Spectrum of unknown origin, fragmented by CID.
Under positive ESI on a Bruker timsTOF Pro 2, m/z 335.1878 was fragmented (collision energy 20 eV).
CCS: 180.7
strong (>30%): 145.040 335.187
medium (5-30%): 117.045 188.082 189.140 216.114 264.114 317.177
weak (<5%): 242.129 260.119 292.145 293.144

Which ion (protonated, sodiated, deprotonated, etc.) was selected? [M+H]+. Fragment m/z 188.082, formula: C10H10N3O+. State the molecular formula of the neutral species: C20H22N4O. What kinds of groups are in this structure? amide, aniline nitrogen, benzene ring, pyridine, piperazine. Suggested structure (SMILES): CCC1CN(c2ccccc2)CCN1C(=O)c1ccc2cc[nH]c2n1. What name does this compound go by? 2-ethyl-4-phenyl-1-{1H-pyrrolo[2,3-b]pyridine-6-carbonyl}piperazine.
